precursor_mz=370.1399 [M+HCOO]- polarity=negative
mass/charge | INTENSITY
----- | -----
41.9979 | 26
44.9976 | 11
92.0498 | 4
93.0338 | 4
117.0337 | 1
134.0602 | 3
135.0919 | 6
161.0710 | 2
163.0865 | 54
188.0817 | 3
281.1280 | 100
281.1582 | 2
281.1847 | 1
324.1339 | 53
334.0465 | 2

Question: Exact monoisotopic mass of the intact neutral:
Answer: 325.1426
Question: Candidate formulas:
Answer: C13H20ClN7O (-0.3 ppm), C10H20F5N3O3 (-2.4 ppm), C18H19N3O3 (-2.9 ppm); 19 CHNOPSFCl formulas within 5 ppm
Question: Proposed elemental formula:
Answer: C18H19N3O3
Question: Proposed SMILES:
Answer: CN(C)C(=O)c1cccc(NC(=O)NC2COc3ccccc32)c1
Question: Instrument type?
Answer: Orbitrap ID-X
Question: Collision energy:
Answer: merged NCE 15/20/60
